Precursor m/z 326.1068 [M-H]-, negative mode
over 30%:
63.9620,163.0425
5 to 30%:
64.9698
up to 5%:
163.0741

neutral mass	327.1140
candidate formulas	C15H21NO5S (+0.1 ppm), C18H18ClN3O (+0.7 ppm), C12H19F2NO7 (+3.4 ppm), C13H18ClF4N3 (+4.7 ppm), C17H23Cl2NO (-4.9 ppm); 25 CHNOPSFCl formulas within 5 ppm
formula	C15H21NO5S
smiles	Cc1cccc(C(NS(=O)(=O)CC2CCCCO2)C(=O)O)c1
instrument	Orbitrap ID-X
collision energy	stepped or merged NCE 15/20/60
